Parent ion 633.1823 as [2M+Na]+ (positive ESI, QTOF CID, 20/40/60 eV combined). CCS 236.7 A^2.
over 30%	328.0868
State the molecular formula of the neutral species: C15H13F2N3O2
